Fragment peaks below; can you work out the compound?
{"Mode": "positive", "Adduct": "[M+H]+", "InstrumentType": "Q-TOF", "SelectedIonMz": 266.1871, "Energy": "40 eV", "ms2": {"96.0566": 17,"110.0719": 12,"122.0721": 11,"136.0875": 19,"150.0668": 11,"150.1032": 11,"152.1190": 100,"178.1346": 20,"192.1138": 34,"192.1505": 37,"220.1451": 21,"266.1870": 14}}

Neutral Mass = 265.1790
Precursor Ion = C14H24N3O2+
Formula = C14H23N3O2
Rdbe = 5
Name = 3-(3-ethoxyoxolan-3-yl)-6,6-dimethyl-5H,6H,7H,8H-[1,2,4]triazolo[4,3-a]pyridine
Smiles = CCOC1(c2nnc3n2CC(C)(C)CC3)CCOC1
